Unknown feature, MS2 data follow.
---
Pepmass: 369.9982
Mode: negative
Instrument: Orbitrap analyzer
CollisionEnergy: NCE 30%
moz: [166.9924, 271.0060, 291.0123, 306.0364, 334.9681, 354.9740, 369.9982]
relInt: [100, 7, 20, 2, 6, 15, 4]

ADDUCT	[M-H]-
FORMULA	C13H7F6NO3S
GROUPS	methoxy; aniline nitrogen; sulfonamide; benzene ring; aryl fluoride
SMILES	COc1ccc(NS(=O)(=O)c2c(F)c(F)c(F)c(F)c2F)cc1F
NAME	Batabulin
